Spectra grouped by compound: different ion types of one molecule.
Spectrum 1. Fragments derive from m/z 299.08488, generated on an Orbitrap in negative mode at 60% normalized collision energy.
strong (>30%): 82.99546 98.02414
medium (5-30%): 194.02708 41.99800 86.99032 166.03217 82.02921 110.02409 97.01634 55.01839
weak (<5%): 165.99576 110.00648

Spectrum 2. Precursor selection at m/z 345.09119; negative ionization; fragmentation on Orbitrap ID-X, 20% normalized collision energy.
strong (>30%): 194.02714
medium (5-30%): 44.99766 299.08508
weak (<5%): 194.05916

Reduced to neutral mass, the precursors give 300.0922 from 299.08488 as [M-H]-; 300.0930 from 345.09119 as [M+HCOO]-.
Formula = C16H16N2O2S
Fragments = from the [M-H]- precursor, 194.02708 C9H8NO2S-, 166.03217 C8H8NOS-, 98.02414 C4H4NO2-, 82.99546 C4H3S-, 41.99800 CNO-
Smiles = O=C(NCc1cccs1)C1CC(=O)N(c2ccccc2)C1
